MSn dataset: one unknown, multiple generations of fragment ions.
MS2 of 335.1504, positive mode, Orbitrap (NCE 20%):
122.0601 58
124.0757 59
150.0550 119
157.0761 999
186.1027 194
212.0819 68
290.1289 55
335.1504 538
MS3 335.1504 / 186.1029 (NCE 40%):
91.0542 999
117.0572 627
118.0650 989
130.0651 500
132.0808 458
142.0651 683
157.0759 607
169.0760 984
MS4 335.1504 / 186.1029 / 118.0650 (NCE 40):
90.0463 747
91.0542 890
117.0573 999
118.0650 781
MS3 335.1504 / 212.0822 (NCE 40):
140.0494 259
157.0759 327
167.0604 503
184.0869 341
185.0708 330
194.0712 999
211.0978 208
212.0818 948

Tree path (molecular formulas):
C19H19N4O2+, minus C8H7NO2 gives C11H12N3+, minus C3H4N2 gives C8H8N+
C19H19N4O2+, minus C7H9NO gives C12H10N3O+
Adduct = [M+H-H2O]+
Formula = C19H20N4O3
Smiles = O=C(NCC(O)c1ccc(-n2cccn2)cc1)c1noc2c1CCCC2
